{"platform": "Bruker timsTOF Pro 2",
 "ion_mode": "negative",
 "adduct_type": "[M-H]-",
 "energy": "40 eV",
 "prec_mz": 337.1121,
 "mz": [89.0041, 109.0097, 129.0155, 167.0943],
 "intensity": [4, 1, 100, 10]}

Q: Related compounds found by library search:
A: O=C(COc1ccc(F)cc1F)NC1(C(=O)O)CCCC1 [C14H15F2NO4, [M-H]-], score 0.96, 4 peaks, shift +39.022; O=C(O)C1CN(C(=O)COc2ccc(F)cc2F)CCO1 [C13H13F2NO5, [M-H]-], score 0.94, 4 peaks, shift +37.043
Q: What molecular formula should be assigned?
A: C15H16F2N4O3
Q: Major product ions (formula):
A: 167.0943 C7H11N4O-, 129.0155 C6H3F2O-
Q: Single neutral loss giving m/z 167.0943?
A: C8H4F2O2
Q: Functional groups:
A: amide, benzene ring, piperidine, aryl fluoride
Q: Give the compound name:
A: 5-{1-[2-(3,5-difluorophenoxy)acetyl]piperidin-2-yl}-2,3-dihydro-1H-1,2,4-triazol-3-one
Q: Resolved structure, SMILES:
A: O=C(COc1cc(F)cc(F)c1)N1CCCCC1c1nc(=O)[nH][nH]1
